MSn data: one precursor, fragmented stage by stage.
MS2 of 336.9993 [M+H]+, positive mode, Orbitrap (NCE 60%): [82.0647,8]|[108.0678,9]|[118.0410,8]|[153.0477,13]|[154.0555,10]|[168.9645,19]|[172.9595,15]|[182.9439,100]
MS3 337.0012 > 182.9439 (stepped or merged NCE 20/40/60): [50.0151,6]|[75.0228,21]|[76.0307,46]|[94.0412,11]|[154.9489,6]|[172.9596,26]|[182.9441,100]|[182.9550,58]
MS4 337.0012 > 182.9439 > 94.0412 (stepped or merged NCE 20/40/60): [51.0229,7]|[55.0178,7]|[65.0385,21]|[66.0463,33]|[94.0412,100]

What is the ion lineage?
C14H14BrN2OS+ -(C7H10N2S)-> C7H4BrO+
formula: C14H13BrN2OS
smiles: Cc1cc(C)nc(SCC(=O)c2ccc(Br)cc2)n1
